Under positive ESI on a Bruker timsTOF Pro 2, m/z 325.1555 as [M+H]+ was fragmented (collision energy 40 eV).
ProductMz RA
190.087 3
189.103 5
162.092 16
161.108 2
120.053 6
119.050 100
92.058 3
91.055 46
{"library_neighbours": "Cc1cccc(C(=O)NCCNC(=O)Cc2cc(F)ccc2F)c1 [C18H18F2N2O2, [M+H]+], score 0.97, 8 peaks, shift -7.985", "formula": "C19H20N2O3", "precursor_ion": "C19H21N2O3+", "fragments": "189.103 C11H13N2O+, 162.092 C10H12NO+, 119.050 C8H7O+, 91.055 C7H7+", "name": "N-{2-[(2,3-dihydro-1-benzofuran-3-yl)formamido]ethyl}-3-methylbenzamide", "smiles": "Cc1cccc(C(=O)NCCNC(=O)C2COc3ccccc32)c1"}
